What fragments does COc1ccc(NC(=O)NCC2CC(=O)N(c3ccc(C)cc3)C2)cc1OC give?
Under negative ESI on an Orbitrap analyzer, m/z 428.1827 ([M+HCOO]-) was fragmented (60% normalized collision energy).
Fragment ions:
203.1190|39 [C12H15N2O-],146.0972|46 [C10H12N-],137.0480|1000 [C7H7NO2-],122.0245|551 [C6H4NO2-],
44.9978|385,41.9982|108 [CNO-]
